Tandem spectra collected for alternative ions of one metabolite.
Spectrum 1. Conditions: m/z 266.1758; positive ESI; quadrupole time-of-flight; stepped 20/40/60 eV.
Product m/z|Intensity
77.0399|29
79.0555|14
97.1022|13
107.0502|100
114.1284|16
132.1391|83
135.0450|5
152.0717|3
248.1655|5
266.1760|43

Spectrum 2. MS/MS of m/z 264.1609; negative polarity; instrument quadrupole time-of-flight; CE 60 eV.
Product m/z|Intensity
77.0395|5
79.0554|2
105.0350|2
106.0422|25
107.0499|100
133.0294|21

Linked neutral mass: 265.1685 from 266.1758 as [M+H]+; 265.1682 from 264.1609 as [M-H]-
FORMULA: C15H23NO3
FRAGMENTS: from the [M+H]+ precursor, 132.1391 C7H18NO+, 114.1284 C7H16N+, 107.0502 C7H7O+, 79.0555 C6H7+, 77.0399 C6H5+
SMILES: CC(C)(C)CC(CO)NC(=O)Cc1ccccc1O
